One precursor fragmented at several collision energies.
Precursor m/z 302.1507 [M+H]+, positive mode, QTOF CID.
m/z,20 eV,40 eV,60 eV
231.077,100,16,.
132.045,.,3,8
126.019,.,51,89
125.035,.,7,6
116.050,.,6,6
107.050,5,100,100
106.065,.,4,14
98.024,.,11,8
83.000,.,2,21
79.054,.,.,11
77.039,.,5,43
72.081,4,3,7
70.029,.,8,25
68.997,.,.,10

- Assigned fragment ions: 231.077 C12H11N2O3+; 126.019 C5H4NO3+; 106.065 C7H8N+; 98.024 C4H4NO2+; 83.000 C3HNO2+; 79.054 C6H7+; 77.039 C6H5+; 70.029 C3H4NO+
- Elemental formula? C16H19N3O3
- Elucidated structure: COc1cc(C(=O)Nc2ccc(CN3CCCC3)cc2)on1
